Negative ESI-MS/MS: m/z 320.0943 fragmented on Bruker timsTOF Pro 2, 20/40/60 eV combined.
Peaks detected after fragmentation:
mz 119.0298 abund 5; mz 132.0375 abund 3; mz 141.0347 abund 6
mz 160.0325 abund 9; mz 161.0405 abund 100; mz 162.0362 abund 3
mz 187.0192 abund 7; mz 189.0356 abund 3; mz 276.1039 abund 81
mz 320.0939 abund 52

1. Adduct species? [M-H]-
2. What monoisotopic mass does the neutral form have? 321.1013
3. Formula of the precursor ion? C16H15FNO5-
4. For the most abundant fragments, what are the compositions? 276.1039 C15H15FNO3-, 161.0405 C10H6FO-, 160.0325 C10H5FO-, 141.0347 C10H5O-
5. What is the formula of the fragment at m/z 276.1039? C15H15FNO3-
6. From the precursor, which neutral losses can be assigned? CO2 (carbon dioxide) to 276.1039
7. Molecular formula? C16H16FNO5
8. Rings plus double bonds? 9
9. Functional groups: carboxylic acid; amide; methoxy; benzene ring; furan; aryl fluoride
10. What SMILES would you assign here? COCCC(NC(=O)c1ccc(-c2ccc(F)cc2)o1)C(=O)O
